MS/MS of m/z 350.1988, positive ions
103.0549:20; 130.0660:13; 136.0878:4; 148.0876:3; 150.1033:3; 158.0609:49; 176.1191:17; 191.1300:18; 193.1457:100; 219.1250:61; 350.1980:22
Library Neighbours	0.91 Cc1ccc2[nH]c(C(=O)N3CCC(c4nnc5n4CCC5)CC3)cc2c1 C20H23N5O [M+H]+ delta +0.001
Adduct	[M+H]+
Candidate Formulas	C20H23N5O (+3.6 ppm), C12H27N7O3S (+5.5 ppm), C19H27NO5 (+7.4 ppm); 27 CHNOPSFCl formulas within 10 ppm
Formula	C20H23N5O
Precursor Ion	C20H24N5O+
Fragments	219.1250 C11H15N4O+; 193.1457 C10H17N4+; 191.1300 C10H15N4+; 176.1191 C10H14N3+; 158.0609 C10H8NO+
Smiles	[nH]1c(C(=O)N2CCC(c3n[nH]c(C4CC4)n3)CC2)cc2ccc(C)cc12
Name	2-[4-(5-cyclopropyl-1H-1,2,4-triazol-3-yl)piperidine-1-carbonyl]-6-methyl-1H-indole
Instrument	Bruker timsTOF Pro 2
Collision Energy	20/40/60 eV combined
